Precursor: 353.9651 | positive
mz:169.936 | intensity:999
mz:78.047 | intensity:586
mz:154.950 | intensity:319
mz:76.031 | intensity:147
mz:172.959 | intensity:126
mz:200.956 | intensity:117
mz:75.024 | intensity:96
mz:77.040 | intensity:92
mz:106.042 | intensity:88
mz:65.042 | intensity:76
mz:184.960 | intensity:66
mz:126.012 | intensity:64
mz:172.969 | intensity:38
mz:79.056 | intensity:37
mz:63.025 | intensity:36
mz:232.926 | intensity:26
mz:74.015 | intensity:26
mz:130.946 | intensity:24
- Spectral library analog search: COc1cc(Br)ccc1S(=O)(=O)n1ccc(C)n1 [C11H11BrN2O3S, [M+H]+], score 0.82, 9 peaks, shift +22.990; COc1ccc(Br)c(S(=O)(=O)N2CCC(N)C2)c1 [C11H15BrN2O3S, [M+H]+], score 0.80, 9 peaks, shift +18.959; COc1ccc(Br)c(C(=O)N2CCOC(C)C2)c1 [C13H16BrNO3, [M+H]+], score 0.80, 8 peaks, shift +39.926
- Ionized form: [M+H]+
- How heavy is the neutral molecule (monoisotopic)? 352.9569
- What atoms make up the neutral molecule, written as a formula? C10H12BrNO6S
- Assign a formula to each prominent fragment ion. 172.959 C6H6BrO+; 169.936 C6H3BrO+; 154.950 C6H4Br+; 78.047 C6H6+; 76.031 C6H4+
- Total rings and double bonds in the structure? 5
- Enter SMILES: COc1ccc(S(=O)(=O)NCC(O)C(=O)O)c(Br)c1
- Structure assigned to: (2S)-3-(2-bromo-4-methoxybenzenesulfonamido)-2-hydroxypropanoic acid
- MS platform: Bruker timsTOF Pro 2
- Energy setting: 60 eV
- Collision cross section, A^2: 162.9
